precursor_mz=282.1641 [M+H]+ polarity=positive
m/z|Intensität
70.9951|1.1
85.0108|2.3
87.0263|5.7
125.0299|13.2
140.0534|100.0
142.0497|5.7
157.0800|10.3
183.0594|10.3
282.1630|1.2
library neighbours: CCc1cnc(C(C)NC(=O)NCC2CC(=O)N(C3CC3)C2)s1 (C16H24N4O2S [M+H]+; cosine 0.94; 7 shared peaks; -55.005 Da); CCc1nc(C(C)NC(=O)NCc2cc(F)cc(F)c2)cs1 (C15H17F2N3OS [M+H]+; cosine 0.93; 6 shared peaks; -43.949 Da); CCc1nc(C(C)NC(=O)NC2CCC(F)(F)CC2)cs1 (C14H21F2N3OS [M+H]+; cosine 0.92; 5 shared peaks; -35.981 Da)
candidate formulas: C11H24FN3O2S (-1.8 ppm), C14H23N3OS (+2.3 ppm), C11H21F2N3O3 (+6.1 ppm), C16H21F2NO (-8.2 ppm); 15 CHNOPSFCl formulas within 10 ppm
formula: C14H23N3OS
fragments: 183.0594 C8H11N2OS+; 157.0800 C7H13N2S+; 140.0534 C7H10NS+; 125.0299 C6H7NS+
smiles: CCc1cnc(C(C)NC(=O)NCC2(CC)CC2)s1
instrument: Bruker timsTOF Pro 2
collision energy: stepped 20/40/60 eV
ccs: 170.2
